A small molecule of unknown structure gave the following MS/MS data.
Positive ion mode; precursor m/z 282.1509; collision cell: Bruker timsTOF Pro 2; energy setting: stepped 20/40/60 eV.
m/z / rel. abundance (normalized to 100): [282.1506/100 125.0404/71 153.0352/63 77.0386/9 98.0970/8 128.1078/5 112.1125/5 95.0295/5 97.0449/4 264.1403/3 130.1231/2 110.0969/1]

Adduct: [M+H]+
Formula: C15H20FNO3
Smiles: O=C(O)c1ccc(CN2CCCCCC2CO)c(F)c1
Name: 3-fluoro-4-{[2-(hydroxymethyl)azepan-1-yl]methyl}benzoic acid
